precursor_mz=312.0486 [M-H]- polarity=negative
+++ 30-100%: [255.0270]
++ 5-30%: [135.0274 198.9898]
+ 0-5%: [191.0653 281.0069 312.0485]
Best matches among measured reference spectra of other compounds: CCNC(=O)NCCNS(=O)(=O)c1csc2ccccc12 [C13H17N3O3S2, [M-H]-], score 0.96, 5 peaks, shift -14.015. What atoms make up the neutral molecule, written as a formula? C12H15N3O3S2. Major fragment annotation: 281.0069 C11H9N2O3S2-, 255.0270 C10H11N2O2S2-, 198.9898 C8H7O2S2-, 135.0274 C8H7S-. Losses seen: CH5N (methylamine) to 281.0069. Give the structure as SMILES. CNC(=O)NCCNS(=O)(=O)c1csc2ccccc12. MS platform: Bruker timsTOF Pro 2. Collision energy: 20 eV. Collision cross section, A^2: 168.1.
